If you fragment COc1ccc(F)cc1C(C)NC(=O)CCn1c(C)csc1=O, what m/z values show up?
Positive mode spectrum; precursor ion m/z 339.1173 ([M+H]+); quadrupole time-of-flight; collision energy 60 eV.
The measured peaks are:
over 30%: m/z 70.9947 77.0376 [C6H5+] 83.0863 103.0546 [C8H7+] 113.0168 114.0231 138.0471 [C8H7FO+]
5 to 30%: m/z 72.0024 77.0402 81.0446 86.0051 [C3H4NS+] 101.0384 [C8H5+] 109.0447 [C7H6F+] 114.0266 118.0416 [C8H6O+] 153.0750
CCS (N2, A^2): 179.9
